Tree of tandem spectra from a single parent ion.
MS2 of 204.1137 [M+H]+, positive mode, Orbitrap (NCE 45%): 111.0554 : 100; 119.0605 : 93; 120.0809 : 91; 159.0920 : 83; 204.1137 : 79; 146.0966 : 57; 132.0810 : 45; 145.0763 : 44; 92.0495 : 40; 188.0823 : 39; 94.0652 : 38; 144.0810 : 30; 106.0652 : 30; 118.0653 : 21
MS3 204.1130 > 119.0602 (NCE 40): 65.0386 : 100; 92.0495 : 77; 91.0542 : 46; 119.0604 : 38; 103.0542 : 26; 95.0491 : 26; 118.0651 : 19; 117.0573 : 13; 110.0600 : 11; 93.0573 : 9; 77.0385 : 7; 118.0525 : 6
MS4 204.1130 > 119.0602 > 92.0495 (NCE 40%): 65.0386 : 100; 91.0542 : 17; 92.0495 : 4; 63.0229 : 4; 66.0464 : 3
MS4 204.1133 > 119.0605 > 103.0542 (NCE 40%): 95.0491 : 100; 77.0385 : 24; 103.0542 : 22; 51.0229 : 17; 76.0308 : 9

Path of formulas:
C11H14N3O+ -(C4H7NO)-> C7H7N2+ -(CHN)-> C6H6N+
formula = C11H13N3O
class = Benzene and substituted derivatives / Aniline and substituted anilines
smiles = CC1CC(=O)NN=C1c1ccc(N)cc1
